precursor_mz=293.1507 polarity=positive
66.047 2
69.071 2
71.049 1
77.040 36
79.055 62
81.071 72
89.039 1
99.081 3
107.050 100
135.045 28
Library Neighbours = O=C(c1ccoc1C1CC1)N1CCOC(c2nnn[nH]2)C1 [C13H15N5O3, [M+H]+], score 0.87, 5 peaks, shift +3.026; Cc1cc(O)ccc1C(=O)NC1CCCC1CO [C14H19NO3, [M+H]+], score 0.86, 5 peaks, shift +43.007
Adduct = [M+H]+
Neutral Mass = 292.1423
Candidate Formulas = C15H20N2O4 (+3.8 ppm), C13H22F2N2OS (+4.6 ppm), C16H21FN2S (+8.5 ppm), C6H19F3N8S (+9.8 ppm); 25 CHNOPSFCl formulas within 10 ppm
Formula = C15H20N2O4
Fragments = 135.045 C8H7O2+; 107.050 C7H7O+; 81.071 C6H9+; 79.055 C6H7+; 77.040 C6H5+
Smiles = O=C(NCc1ccc(C(=O)O)cc1)NC1CCCOCC1
Instrument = Bruker timsTOF Pro 2
Collision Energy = 60 eV
Ccs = 170.7
